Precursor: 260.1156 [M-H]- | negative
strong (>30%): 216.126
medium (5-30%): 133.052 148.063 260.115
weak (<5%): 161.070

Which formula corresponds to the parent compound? C12H15N5O2. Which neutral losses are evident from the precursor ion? CO2 (carbon dioxide) to 216.126. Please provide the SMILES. Cc1nc2ccc(N3CCCC(C(=O)O)C3)nn2n1. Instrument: Bruker timsTOF Pro 2. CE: 20/40/60 eV combined. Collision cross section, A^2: 165.6.
